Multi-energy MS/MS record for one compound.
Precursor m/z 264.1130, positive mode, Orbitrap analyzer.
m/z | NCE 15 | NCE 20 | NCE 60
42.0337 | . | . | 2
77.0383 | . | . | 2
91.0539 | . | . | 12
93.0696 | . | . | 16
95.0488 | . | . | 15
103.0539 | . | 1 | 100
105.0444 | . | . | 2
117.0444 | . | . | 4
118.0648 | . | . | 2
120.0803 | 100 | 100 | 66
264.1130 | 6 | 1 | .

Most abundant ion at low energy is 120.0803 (C8H10N+); at high energy it is 103.0539 (C8H7+).
- Which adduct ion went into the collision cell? [M+H-H2O]+
- Assign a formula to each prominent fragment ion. 120.0803 C8H10N+, 103.0539 C8H7+, 93.0696 C7H9+, 91.0539 C7H7+
- Neutral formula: C16H15N3O2
- Predicted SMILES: N#Cc1ccc(NC(=O)NCC(O)c2ccccc2)cc1
